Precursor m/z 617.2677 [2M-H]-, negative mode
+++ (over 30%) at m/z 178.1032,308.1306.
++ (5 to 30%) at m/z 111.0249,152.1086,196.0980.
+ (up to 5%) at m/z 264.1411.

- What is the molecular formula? C16H20FNO4
- Major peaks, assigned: 308.1306 C16H19FNO4-, 196.0980 C10H14NO3-, 178.1032 C11H13FN-, 152.1086 C9H14NO-, 111.0249 C6H4FO-
- Groups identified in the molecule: carboxylic acid, amide, benzene ring, piperidine, aryl fluoride
- Give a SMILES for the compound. c1cc(OC(C)(C)C(=O)N2CCCC(C(=O)O)C2)ccc1F
- Which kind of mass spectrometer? Bruker timsTOF Pro 2
- Which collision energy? 60 eV
- CCS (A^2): 242.4
